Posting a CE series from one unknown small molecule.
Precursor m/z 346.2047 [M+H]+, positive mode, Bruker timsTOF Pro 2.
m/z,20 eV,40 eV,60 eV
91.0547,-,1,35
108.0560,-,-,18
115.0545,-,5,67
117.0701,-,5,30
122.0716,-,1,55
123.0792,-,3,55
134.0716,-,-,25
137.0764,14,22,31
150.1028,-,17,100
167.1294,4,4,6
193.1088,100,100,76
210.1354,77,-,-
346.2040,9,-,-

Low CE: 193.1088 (C9H13N4O+) most intense. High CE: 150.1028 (C8H12N3+) most intense.
Q: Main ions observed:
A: 210.1354 C9H16N5O+; 193.1088 C9H13N4O+; 150.1028 C8H12N3+; 137.0764 C9H10F+; 134.0716 C7H8N3+; 122.0716 C6H8N3+; 117.0701 C9H9+; 115.0545 C9H7+
Q: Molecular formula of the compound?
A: C18H24FN5O
Q: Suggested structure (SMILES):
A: Cc1ccc(C(C)NC(=O)N2CCC(c3nncn3C)CC2)cc1F
